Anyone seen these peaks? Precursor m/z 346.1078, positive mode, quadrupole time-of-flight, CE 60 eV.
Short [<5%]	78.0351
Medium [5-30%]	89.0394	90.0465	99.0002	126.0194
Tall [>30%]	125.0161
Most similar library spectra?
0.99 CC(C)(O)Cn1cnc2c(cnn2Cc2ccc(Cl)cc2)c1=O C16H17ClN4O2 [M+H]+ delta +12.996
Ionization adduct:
[M+H]+
Q: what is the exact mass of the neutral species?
345.0993
Formulas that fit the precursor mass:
C14H21ClN3O3P (-1.1 ppm), C16H16ClN5O2 (+3.7 ppm), C13H19F4NO3S (-4.8 ppm), C16H13F2N5O2 (-9.3 ppm); 77 CHNOPSFCl formulas within 10 ppm
What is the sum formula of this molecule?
C16H16ClN5O2
Which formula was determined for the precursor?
C16H17ClN5O2+
Fragment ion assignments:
125.0161 C7H6Cl+, 89.0394 C7H5+
Predicted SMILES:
OC(COCc1ccc(Cl)cc1)Cn1nnnc1-c1ccccn1
